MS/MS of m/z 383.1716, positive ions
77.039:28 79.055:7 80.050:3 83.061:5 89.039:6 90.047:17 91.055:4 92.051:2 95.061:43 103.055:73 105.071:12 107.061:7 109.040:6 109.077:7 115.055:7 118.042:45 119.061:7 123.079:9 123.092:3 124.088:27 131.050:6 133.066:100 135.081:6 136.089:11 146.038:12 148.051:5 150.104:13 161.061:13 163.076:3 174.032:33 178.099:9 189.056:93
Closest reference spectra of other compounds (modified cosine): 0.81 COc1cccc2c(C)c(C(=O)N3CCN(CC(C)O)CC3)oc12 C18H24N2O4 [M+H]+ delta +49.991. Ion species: [M+H]+. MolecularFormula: C20H22N4O4. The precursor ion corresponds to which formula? C20H23N4O4+. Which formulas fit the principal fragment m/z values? 189.056 C11H9O3+; 174.032 C8H4N3O2+; 133.066 C9H9O+; 124.088 C6H10N3+; 118.042 C6H4N3+; 103.055 C8H7+; 95.061 C5H7N2+; 77.039 C6H5+. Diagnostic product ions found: 77.039 = phenyl. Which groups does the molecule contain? amide, lactam, methoxy, benzene ring, furan, pyrazole. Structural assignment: C1CC(=O)NC(c2cnn(C)c2)C1NC(=O)c1oc2c(OC)cccc2c1C. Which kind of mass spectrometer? Bruker timsTOF Pro 2. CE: 60 eV. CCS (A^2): 197.1.
